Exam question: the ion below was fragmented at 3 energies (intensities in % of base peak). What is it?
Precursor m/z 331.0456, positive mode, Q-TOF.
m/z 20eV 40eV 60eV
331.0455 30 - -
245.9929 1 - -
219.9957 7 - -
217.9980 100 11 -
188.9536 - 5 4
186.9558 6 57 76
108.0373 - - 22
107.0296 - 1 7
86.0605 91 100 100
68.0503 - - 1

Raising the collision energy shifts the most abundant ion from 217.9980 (C8H10BrFN+) to 86.0605 (C4H8NO+).
{"adduct": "[M+H]+", "fragments": "217.9980 C8H10BrFN+, 186.9558 C7H5BrF+, 108.0373 C7H5F+, 86.0605 C4H8NO+", "formula": "C13H16BrFN2O2", "smiles": "CN(Cc1cc(Br)ccc1F)C(=O)C1COCCN1", "name": "N-[(5-bromo-2-fluorophenyl)methyl]-N-methylmorpholine-3-carboxamide"}
